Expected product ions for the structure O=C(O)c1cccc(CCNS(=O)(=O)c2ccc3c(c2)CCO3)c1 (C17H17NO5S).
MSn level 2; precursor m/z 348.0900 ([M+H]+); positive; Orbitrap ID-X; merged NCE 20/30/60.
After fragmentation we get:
148.0756 100 C9H10NO+
91.0539 70 C7H7+
180.9955 70 C8H5O3S+
183.0111 58 C8H7O3S+
135.0438 35 C8H7O2+
348.0901 34 C17H18NO5S+
137.0594 24 C8H9O2+
133.0647 17 C9H9O+
131.0490 9 C9H7O+
120.0805 9 C8H10N+
119.0488 9 C8H7O+
149.0597 9 C9H9O2+
105.0695 8 C8H9+
103.0539 7 C8H7+
